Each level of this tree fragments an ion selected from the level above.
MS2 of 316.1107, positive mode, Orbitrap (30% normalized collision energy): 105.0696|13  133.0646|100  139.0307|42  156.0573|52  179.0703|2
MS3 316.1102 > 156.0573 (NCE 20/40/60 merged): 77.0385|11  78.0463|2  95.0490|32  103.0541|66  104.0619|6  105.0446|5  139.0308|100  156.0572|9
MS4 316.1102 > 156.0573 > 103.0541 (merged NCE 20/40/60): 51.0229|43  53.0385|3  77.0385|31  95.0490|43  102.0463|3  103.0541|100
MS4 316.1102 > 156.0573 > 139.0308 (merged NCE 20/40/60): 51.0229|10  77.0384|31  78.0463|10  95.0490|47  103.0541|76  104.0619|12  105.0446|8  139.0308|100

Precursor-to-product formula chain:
C18H19ClNO2+ -(C10H8O2)-> C8H11ClN+ -(ClH4N)-> C8H7+
C18H19ClNO2+ -(C10H8O2)-> C8H11ClN+ -(H3N)-> C8H8Cl+
Which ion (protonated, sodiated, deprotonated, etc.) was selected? [M+H]+
Proposed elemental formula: C18H18ClNO2
Tentative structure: c1ccc2c(c1)OCC(C(=O)NCCc1cccc(Cl)c1)C2
